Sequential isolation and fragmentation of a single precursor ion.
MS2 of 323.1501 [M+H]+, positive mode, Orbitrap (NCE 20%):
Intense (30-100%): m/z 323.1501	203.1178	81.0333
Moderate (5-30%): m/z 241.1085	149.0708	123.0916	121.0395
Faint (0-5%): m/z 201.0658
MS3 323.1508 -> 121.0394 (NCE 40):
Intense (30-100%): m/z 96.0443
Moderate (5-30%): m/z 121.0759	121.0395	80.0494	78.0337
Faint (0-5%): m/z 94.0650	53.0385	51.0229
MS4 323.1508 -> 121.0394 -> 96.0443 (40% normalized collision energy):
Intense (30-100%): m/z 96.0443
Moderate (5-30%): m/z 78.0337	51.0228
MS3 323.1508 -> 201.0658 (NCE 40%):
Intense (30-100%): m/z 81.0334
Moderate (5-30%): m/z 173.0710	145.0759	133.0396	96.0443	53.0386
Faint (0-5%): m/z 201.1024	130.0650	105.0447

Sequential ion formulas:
C18H19N4O2+ -(C12H14N2O)-> C6H5N2O+
C18H19N4O2+ -(C7H10N2)-> C11H9N2O2+
Best-fit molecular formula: C18H18N4O2. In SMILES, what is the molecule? Cn1nc2c(c1C(=O)N(Cc1ccco1)c1ccccn1)CCC2.
